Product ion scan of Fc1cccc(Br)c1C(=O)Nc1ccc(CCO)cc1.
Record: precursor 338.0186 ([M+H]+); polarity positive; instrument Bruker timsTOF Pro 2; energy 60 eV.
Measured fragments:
dominant, over 30%: 94.0219 [C6H3F+] 172.9403 [C6H3BrF+] 200.9353 [C7H3BrFO+] 200.9455
intermediate, 5 to 30%: 122.0160 [C7H3FO+]
minor, up to 5%: 93.0144 [C6H2F+] 202.9473
CCS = 168.1
